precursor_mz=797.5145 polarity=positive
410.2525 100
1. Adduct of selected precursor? [2M+Na]+
2. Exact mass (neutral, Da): 387.2634
3. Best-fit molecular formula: C21H33N5O2
4. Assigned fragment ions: 410.2525 C21H33N5NaO2+
5. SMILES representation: O=C(CN1CCCN(c2cncc(OCC3CCCC3)n2)CC1)N1CCCC1
6. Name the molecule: 2-{4-[6-(cyclopentylmethoxy)pyrazin-2-yl]-1,4-diazepan-1-yl}-1-(pyrrolidin-1-yl)ethan-1-one
7. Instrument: Bruker timsTOF Pro 2
8. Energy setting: stepped 20/40/60 eV
9. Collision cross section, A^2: 281.4
